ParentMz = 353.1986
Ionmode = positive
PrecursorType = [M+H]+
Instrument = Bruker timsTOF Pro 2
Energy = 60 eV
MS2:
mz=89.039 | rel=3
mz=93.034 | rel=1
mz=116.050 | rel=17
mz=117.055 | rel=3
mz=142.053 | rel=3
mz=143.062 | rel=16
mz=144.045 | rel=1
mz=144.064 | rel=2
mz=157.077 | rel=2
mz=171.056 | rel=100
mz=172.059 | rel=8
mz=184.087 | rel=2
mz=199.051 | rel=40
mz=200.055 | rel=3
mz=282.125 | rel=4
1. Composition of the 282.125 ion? C16H16N3O2+
2. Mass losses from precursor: C4H9N (pyrrolidine) to 282.125
3. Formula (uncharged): C20H24N4O2
4. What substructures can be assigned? amide, tertiary amine, benzene ring, pyrrolidine
5. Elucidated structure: C1CCCN1CC1CCCN1C(=O)c1cccc(Oc2cnccn2)c1
6. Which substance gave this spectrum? 2-(3-{2-[(pyrrolidin-1-yl)methyl]pyrrolidine-1-carbonyl}phenoxy)pyrazine
